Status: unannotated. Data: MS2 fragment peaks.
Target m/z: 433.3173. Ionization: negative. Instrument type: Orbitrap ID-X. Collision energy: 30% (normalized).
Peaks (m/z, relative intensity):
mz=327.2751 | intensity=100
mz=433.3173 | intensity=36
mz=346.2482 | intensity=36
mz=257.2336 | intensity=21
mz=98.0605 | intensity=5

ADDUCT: [M-H]-
NEUTRAL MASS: 434.3257
PRECURSOR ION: C24H41N4O3-
FRAGMENTS: 327.2751 C17H35N4O2-, 257.2336 C13H29N4O-, 98.0605 C5H8NO-
FORMULA: C24H42N4O3
RDBE: 6
SMILES: CCCC(=O)NC(Cc1ccc(O)cc1)C(=O)NCCCCCCCNCCCCN
NAME: Philanthotoxin-74
